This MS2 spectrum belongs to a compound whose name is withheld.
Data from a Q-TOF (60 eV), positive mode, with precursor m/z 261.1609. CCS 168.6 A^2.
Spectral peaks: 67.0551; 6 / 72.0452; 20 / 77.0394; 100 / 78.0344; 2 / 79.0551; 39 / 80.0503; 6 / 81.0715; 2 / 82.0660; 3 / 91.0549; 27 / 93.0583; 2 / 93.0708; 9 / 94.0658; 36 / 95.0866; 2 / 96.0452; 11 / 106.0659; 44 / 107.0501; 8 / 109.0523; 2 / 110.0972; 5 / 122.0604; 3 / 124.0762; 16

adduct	[M+H]+
precursor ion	C15H21N2O2+
fragments	124.0762 C7H10NO+; 106.0659 C7H8N+; 94.0658 C6H8N+; 93.0708 C7H9+; 91.0549 C7H7+; 79.0551 C6H7+; 77.0394 C6H5+; 72.0452 C3H6NO+
formula	C15H20N2O2
rdbe	7
name	3-amino-N-(2-hydroxy-5-methylphenyl)bicyclo[2.2.1]heptane-2-carboxamide
smiles	Cc1ccc(O)c(NC(=O)C2C3CCC(C3)C2N)c1
